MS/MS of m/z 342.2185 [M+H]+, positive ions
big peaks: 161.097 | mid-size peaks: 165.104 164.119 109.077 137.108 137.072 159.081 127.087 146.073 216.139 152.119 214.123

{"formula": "C20H27N3O2", "smiles": "CCn1ccnc1C1OCCC1NC1CCc2ccc(OC)cc2C1", "name": "(2S,3S)-2-(1-ethyl-1H-imidazol-2-yl)-N-(7-methoxy-1,2,3,4-tetrahydronaphthalen-2-yl)oxolan-3-amine", "instrument": "Bruker timsTOF Pro 2", "collision_energy": "40 eV", "ccs": "179.4"}
